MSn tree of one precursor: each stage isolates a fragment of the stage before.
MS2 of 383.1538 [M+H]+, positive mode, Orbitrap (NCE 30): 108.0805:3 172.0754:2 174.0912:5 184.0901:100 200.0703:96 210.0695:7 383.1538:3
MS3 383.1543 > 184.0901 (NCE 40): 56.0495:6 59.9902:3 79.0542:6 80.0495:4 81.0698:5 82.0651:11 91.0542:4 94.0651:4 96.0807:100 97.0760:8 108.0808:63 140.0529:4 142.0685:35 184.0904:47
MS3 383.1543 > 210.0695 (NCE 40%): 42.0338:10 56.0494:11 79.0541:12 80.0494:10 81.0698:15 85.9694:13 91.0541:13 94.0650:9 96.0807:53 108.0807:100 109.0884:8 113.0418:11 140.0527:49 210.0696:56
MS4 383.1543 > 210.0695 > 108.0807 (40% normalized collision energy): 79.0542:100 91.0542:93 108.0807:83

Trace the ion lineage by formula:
C20H23N4O2S+ -(C12H9NO2)-> C8H14N3S+
C20H23N4O2S+ -(C11H11NO)-> C9H12N3OS+
FORMULA	C20H22N4O2S
SMILES	Cc1oc(-c2ccccc2)nc1CC(=O)Nc1ncc(C2CCNCC2)s1
